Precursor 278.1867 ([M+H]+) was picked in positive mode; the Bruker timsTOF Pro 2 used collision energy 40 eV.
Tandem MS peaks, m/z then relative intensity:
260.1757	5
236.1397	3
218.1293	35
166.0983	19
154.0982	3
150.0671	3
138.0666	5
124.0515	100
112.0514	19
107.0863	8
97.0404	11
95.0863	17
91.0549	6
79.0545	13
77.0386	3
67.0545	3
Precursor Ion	C15H24N3O2+
Fragments	218.1293 C12H16N3O+; 166.0983 C8H12N3O+; 124.0515 C5H6N3O+; 95.0863 C7H11+; 79.0545 C6H7+
Formula	C15H23N3O2
Groups	alcohol, aniline nitrogen, pyrrolidine
Name	rac-(3aR,5R,7aS)-2-(3-propoxypyrazin-2-yl)-octahydro-1H-isoindol-5-ol
Smiles	CCCOc1nccnc1N1CC2CCC(O)CC2C1
